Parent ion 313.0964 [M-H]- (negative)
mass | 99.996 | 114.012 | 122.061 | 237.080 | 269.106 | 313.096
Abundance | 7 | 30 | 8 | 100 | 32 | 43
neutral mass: 314.1033
formula: C14H19ClN2O4
precursor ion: C14H18ClN2O4-
fragments: 269.106 C13H18ClN2O2-; 237.080 C12H14ClN2O-; 114.012 C5H5ClN-
smiles: COCC1(C(=O)O)CCCN(C(=O)c2cc(Cl)cn2C)C1
instrument: Bruker timsTOF Pro 2
collision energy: stepped 20/40/60 eV
ccs: 170.7
